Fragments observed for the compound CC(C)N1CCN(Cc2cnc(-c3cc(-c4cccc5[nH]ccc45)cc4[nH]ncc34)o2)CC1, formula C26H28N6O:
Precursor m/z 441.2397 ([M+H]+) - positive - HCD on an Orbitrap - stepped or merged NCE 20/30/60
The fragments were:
#m/z	Relative intensity
127.1228	3
232.0873	3
258.0929	2
259.0982	23
285.1143	49
313.1087	100
